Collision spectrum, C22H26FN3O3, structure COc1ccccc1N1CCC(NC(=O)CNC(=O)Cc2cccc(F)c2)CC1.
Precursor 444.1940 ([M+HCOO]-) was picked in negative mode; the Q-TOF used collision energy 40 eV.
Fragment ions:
strong (>30%): 262.1561 [C14H20N3O2-] 288.1353 [C15H18N3O3-]
medium (5-30%): 109.0461 [C7H6F-] 135.0254 [C8H4FO-]
weak (<5%): 273.1123
